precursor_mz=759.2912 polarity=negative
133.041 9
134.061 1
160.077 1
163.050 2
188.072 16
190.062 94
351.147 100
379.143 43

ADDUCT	[2M-H]-
FORMULA	C20H20N4O4
GROUPS	amide; phenol; benzene ring; pyridine; pyrimidine
SMILES	CC1CCN(C(=O)c2ccc3c(=O)n(C)c(=O)n(C)c3n2)c2c(O)cccc21
INSTRUMENT	Bruker timsTOF Pro 2
COLLISION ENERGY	60 eV
CCS	257.0
